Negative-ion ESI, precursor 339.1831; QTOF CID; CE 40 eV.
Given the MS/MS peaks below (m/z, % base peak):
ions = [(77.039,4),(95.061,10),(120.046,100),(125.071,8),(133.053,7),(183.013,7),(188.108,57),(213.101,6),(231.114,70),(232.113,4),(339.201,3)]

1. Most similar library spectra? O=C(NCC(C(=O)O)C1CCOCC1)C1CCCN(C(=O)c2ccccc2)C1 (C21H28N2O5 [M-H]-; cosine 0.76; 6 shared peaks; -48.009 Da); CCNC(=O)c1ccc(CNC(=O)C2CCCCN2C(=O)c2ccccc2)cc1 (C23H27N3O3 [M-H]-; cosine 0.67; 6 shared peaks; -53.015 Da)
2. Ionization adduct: [M-H]-
3. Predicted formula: C19H24N4O2
4. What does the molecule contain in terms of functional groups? amide, benzene ring, piperidine, pyrazole
5. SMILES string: CCc1cc(CNC(=O)C2CCN(C(=O)c3ccccc3)CC2)[nH]n1
